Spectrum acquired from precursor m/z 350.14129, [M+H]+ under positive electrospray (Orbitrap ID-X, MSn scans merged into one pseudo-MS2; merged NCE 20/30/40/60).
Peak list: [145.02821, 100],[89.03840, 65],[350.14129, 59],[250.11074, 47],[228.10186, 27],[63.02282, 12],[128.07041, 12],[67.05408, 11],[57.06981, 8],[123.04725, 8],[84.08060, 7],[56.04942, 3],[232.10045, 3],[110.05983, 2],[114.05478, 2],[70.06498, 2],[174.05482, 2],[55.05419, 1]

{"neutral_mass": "349.1348", "formula": "C18H23NO4S", "precursor_ion": "C18H24NO4S+", "diagnostic_ions": "84.08060 = tetrahydropyridinium (piperidine type), 57.06981 = butyl cation", "smiles": "CC(C)CS(=O)(=O)C1CCCN(C(=O)c2cc3ccccc3o2)C1"}
